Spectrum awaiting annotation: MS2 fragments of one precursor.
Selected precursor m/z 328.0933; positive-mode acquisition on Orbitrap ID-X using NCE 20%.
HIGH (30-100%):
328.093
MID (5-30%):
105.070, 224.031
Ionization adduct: [M+H]+
MolecularFormula: C17H17N3S2
Q: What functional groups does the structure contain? thioether, benzene ring, thiophene, pyrimidine
Propose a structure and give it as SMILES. Nc1nc(SCCc2ccccc2)nc2sc3c(c12)CCC3
